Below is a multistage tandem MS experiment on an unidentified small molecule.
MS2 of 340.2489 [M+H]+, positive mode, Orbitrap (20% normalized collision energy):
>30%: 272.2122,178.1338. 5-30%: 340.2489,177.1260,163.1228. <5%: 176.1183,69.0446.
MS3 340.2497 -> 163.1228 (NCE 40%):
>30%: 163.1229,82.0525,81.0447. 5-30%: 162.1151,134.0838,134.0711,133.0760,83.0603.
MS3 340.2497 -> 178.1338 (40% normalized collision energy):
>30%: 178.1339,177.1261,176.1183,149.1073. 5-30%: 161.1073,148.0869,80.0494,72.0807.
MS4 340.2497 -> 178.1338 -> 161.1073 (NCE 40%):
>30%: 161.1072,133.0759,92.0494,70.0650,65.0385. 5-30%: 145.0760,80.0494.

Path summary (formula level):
C20H30N5+ -(C10H15N3)-> C10H15N2+
C20H30N5+ -(C10H14N2)-> C10H16N3+ -(H3N)-> C10H13N2+
formula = C20H29N5
smiles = c1cc(CNC(c2ncc[nH]2)C2CCCCC2)cc(N2CCCC2)n1
